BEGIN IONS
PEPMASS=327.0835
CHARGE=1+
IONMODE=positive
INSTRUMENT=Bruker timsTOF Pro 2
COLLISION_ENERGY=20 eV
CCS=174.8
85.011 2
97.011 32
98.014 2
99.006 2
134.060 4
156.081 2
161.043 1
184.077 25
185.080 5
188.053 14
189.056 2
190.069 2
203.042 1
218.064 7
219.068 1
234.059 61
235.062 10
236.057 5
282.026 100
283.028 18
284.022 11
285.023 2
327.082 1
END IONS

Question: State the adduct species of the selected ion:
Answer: [M+H]+
Question: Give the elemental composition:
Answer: C14H18N2O3S2
Question: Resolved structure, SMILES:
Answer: COc1cc(NCc2cccs2)ccc1S(=O)(=O)N(C)C
